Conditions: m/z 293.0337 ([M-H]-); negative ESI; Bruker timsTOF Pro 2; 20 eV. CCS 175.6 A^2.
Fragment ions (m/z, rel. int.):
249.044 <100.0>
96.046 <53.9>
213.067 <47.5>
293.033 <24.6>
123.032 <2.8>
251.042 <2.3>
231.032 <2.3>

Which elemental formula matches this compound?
C13H11ClN2O4
Which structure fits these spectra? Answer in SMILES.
c1(C(=O)Nc2cc(Cl)cc(C(=O)O)c2)oc(C)nc1C
